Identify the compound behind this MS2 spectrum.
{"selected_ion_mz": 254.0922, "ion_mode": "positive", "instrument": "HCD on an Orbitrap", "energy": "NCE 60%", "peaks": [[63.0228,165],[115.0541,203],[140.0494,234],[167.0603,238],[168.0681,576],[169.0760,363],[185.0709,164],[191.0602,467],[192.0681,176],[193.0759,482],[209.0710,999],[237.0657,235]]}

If [M+H]+ is correct, the neutral compound is 254.0922 - 1.0073 = 253.0849 Da.
Entry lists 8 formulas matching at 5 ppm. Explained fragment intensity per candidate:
C14H11N3O2 -0.8 ppm, 100%
C6H13ClFN7O -1.9 ppm, 37%
C9H12ClN7 +2.6 ppm, 12%
C7H11N9S -3.5 ppm, 4%
m/z 193.0759 is explained by C14H11N3O2 as C13H9N2+; no subformula of C6H13ClFN7O matches it.
The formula C14H11N3O2 best accounts for the observed fragments, at -0.8 ppm and RDBE 11.
Main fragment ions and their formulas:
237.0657 C14H9N2O2+, loss of ammonia (H3N)
193.0759 C13H9N2+, loss of CH3NO2
192.0681 C13H8N2+, loss of CH4NO2
191.0602 C13H7N2+, loss of CH5NO2
Note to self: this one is c1ccccc1-n1nc(C)c2cc(C(=O)O)cnc21, C14H11N3O2.
